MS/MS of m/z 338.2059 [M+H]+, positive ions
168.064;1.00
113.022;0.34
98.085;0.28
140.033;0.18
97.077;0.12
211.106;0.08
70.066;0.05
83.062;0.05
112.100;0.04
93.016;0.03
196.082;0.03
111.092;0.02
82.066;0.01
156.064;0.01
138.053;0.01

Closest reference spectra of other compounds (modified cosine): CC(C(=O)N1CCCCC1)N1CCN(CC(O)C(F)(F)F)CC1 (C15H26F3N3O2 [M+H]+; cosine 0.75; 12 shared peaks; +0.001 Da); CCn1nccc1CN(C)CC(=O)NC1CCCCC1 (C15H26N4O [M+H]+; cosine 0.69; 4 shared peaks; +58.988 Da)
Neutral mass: 337.1977
Write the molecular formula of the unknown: C15H26F3N3O2
Peak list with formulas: 168.064 C6H9F3NO+; 140.033 C4H5F3NO+; 113.022 C3H4F3O+; 98.085 C5H10N2+; 97.077 C5H9N2+
What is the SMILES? CC1CCCCN1C(=O)CN1CCN(CC(O)C(F)(F)F)CC1
Instrument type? Bruker timsTOF Pro 2
CE: 60 eV
CCS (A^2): 181.5
